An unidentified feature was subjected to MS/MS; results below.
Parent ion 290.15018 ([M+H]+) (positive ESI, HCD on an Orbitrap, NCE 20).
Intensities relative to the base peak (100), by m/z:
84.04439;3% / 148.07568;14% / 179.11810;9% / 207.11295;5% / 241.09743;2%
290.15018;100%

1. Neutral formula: C15H19N3O3
2. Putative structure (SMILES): CN(C(=O)C1CCC(=O)N1)C1CCOC1c1cccnc1
